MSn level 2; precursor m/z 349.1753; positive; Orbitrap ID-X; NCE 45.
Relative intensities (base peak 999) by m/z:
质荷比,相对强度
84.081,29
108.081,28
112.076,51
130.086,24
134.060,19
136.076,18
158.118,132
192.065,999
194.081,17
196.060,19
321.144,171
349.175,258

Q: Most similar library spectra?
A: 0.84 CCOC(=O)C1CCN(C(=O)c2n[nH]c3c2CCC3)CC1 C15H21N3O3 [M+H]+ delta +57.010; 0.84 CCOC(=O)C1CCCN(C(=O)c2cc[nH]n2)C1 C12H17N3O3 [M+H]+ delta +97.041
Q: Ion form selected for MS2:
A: [M+H]+
Q: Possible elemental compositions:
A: C13H25ClN6O3 (+1.0 ppm), C18H24N2O5 (-1.4 ppm), C19H28N2S2 (-3.9 ppm), C13H27F3N2O3S (-4.1 ppm); 27 CHNOPSFCl formulas within 5 ppm
Q: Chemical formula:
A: C18H24N2O5
Q: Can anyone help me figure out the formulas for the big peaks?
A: 321.144 C16H21N2O5+, 192.065 C10H10NO3+, 158.118 C8H16NO2+, 112.076 C6H10NO+
Q: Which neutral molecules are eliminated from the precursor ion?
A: C2H4 (ethylene) to 321.144
Q: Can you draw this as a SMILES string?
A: CCOC(=O)C1CCCN(C(=O)c2c(OC)cc(=O)n3c2CCC3)C1
